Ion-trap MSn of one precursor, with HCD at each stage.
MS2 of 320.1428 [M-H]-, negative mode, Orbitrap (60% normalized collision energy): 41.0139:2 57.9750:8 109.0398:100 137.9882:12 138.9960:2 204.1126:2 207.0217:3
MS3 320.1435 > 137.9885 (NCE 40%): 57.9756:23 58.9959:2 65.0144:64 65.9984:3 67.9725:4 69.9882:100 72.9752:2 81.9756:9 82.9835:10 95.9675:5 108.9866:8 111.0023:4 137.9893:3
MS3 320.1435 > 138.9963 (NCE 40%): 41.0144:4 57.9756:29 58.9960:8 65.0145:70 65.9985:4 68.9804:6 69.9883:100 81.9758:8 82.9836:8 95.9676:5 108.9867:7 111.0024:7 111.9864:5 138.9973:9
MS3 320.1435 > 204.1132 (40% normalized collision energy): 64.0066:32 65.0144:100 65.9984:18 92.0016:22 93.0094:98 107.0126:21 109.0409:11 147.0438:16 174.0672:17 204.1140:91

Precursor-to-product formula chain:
C16H22N3O2S- -(C11H20NO)-> C5H2N2OS-
C16H22N3O2S- -(C11H19NO)-> C5H3N2OS-
Formula: C16H23N3O2S
Smiles: CCC1CCCCN1C(=O)Cc1csc(NC(=O)C2CC2)n1
